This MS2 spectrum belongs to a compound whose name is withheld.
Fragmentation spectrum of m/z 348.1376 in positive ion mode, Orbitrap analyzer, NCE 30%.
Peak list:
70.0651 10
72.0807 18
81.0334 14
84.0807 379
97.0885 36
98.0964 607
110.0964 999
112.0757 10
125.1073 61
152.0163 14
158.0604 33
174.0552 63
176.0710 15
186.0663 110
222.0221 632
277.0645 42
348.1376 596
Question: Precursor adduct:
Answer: [M+H]+
Question: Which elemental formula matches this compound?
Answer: C17H21N3O3S
Question: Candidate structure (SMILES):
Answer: Cc1nc(-c2ccc(S(=O)(=O)N3CC(N4CCCC4)C3)cc2)co1
